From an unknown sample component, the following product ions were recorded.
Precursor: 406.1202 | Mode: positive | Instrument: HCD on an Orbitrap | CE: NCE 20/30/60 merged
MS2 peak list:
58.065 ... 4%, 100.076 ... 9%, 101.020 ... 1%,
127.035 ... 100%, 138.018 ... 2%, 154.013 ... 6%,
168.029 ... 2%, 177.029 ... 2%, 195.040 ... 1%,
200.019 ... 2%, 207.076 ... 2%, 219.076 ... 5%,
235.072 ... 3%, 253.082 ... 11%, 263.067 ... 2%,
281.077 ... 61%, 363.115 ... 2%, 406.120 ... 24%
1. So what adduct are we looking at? [M+H]+
2. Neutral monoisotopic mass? 405.1136
3. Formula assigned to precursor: C19H18F2N3O5+
4. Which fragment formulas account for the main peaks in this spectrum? 219.076 C11H11N2O3+; 100.076 C5H10NO+; 58.065 C3H8N+
5. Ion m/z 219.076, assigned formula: C11H11N2O3+
6. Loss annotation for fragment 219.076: C8H7F2NO2
7. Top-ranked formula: C19H17F2N3O5
8. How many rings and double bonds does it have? 12
9. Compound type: Pyridinecarboxylic acids and derivatives
10. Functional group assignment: amide; lactam; benzene ring; pyridine; aryl fluoride
11. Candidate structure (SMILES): C1C2OCC(C)N2C(=O)c2c(O)c(=O)c(C(=O)NCc3ccc(F)cc3F)cn21
12. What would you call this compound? Cabotegravir
